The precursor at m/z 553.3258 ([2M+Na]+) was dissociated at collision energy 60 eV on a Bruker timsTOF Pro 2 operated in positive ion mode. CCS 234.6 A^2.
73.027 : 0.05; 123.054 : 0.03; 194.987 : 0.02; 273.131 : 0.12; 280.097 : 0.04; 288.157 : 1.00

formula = C15H23NO3
rdbe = 5
smiles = COc1ccc(OC)c(C(C)NC(=O)CC(C)C)c1
